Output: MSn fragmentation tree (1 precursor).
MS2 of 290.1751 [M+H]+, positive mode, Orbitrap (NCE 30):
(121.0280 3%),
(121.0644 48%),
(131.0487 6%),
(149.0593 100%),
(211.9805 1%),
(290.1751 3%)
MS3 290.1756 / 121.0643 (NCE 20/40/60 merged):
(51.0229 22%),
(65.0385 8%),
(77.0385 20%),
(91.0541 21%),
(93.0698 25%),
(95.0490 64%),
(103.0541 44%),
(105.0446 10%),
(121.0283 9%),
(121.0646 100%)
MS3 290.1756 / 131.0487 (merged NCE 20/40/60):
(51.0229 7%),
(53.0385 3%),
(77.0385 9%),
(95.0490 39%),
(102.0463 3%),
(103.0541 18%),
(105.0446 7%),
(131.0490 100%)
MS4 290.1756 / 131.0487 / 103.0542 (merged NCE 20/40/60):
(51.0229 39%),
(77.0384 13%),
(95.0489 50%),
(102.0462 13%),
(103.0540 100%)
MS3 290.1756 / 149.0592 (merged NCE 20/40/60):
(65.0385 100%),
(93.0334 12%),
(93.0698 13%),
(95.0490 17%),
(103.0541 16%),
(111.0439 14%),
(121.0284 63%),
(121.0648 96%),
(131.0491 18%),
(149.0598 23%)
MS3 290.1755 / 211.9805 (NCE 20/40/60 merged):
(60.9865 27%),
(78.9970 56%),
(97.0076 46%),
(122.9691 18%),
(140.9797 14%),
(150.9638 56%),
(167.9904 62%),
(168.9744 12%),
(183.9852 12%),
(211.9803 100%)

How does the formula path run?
C17H24NO3+, minus C9H15NO2 gives C8H9O+
C17H24NO3+, minus C8H17NO2 gives C9H7O+, minus CO gives C8H7+
C17H24NO3+, minus C8H15NO gives C9H9O2+
1. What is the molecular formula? C17H23NO3
2. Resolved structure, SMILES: CCOc1ccccc1C(=O)N1CCOC2CCCCC21
